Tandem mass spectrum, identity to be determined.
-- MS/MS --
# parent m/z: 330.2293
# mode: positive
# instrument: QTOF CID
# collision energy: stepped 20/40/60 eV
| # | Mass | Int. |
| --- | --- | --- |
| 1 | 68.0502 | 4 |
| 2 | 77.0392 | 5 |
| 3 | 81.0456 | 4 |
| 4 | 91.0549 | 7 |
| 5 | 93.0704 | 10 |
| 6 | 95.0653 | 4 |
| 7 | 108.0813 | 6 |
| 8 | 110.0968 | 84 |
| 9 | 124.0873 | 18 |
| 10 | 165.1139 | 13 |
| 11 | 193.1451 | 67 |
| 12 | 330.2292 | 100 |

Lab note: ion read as [M+H]+, so M = 330.2293 - 1.0073 = 329.2220 Da.
Considering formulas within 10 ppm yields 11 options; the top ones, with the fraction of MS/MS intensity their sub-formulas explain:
C18H27N5O +1.4 ppm, 98%
C15H28FN5O2 -2.1 ppm, 98%
C16H32N3O2P -3.6 ppm, 62%
C17H31NO5 +5.5 ppm, 77%
C15H31N5OS -8.8 ppm, 98%
Equal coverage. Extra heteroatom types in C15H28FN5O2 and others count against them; C18H27N5O stands (+1.4 ppm, RDBE 8).
So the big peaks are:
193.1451 C10H17N4+, loss of C8H11NO
165.1139 C8H13N4+, loss of C10H15NO
124.0873 C6H10N3+, loss of C12H18N2O
110.0968 C7H12N+, loss of C11H16N4O
93.0704 C7H9+, loss of C11H19N5O
Substructure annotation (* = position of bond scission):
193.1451 *N1CCC(N(C)Cc2ncccn2)C1
124.0873 *N(C)Cc1ncccn1
110.0968 *C1CCC(C2CC2)N1
Identified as C1(N(C)Cc2ncccn2)CCN(C(=O)C2CCC(C3CC3)N2)C1 (molecular formula C18H27N5O).
